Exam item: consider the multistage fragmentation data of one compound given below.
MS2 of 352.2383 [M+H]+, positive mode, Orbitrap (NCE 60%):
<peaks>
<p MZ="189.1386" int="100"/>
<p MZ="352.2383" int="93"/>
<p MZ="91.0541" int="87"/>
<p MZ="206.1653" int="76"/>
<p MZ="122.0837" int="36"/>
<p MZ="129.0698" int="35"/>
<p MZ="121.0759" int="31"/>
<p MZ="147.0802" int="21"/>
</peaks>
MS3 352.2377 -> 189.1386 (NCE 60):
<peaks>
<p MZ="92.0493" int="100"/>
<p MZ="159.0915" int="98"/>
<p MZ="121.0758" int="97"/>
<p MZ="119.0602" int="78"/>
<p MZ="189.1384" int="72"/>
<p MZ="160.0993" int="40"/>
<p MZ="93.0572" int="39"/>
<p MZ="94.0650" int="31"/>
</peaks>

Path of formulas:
C22H30N3O+ -(C10H13NO)-> C12H17N2+
Q: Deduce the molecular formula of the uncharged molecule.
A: C22H29N3O
Q: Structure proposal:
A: Cc1cc(N2CCC(CNC(=O)CCCc3ccccc3)CC2)ccn1
